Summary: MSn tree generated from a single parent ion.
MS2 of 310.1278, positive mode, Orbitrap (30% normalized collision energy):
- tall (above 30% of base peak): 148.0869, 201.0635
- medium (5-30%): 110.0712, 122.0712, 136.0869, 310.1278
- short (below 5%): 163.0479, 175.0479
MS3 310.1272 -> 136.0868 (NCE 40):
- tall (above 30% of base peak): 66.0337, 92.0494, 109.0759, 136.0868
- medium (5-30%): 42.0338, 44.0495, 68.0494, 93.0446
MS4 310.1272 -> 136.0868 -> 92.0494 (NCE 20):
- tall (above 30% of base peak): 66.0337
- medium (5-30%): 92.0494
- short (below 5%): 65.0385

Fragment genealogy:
C14H15F3N5+ -(C7H5F3N2)-> C7H10N3+ -(CH4N2)-> C6H6N+
1. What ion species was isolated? [M+H]+
2. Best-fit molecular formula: C14H14F3N5
3. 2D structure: Cc1cc(NC2CN(c3cc(C(F)(F)F)ccn3)C2)ncn1
